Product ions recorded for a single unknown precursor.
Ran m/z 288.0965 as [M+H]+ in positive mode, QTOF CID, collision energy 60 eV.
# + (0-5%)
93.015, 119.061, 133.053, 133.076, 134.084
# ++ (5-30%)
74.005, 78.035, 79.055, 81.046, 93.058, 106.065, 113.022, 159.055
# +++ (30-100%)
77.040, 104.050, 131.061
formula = C12H12F3N3O2
smiles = Cc1c(C(=O)NCC(O)C(F)(F)F)ccc2cncn12
